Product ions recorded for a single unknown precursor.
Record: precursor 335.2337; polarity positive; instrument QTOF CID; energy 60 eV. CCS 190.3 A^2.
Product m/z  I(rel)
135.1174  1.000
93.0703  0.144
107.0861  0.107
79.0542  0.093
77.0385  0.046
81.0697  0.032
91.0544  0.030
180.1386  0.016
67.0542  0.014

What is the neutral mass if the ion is [M+H]+? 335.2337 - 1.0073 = 334.2264 Da.
Considering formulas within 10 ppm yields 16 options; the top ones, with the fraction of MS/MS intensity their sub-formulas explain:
C19H30N2O3 +2.3 ppm, 100%
C17H27FN6 -5.1 ppm, 100%
C24H30O -9.7 ppm, 99%
In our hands C19H30N2O3 and C17H27FN6 covered the product ions equally; we went with C19H30N2O3 (+2.3 ppm, RDBE 6).
With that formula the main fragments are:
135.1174 C10H15+, loss of C9H16N2O3
107.0861 C8H11+, loss of C11H20N2O3
93.0703 C7H9+, loss of C12H22N2O3
81.0697 C6H9+, loss of C13H22N2O3
79.0542 C6H7+, loss of C13H24N2O3
Bond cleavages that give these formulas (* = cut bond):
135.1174 *C12CC3CC(CC(C3)C1)C2
Identity: 3-[(adamantan-1-yl)formamido]-N-[(oxolan-3-yl)methyl]propanamide, C19H30N2O3, structure O=C(CCNC(=O)C12CC3CC(CC(C3)C1)C2)NCC1CCOC1.
